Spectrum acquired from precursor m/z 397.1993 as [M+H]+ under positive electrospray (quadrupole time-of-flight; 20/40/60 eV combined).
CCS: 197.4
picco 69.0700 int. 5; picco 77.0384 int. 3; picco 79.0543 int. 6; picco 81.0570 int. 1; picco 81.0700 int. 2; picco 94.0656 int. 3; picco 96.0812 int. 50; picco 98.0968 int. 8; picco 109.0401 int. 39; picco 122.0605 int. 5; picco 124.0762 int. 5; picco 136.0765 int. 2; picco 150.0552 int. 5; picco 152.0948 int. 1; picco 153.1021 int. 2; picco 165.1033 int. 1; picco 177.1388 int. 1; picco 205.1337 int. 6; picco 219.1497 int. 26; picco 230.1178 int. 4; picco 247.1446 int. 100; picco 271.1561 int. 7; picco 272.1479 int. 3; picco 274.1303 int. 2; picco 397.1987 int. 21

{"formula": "C20H24N6O3", "fragments": "247.1446 C14H19N2O2+, 219.1497 C13H19N2O+, 109.0401 C5H5N2O+, 98.0968 C6H12N+, 96.0812 C6H10N+", "smiles": "Cn1cc(-c2nc(C3CCCCCN3C(=O)c3noc4c3CCCC4)no2)cn1"}
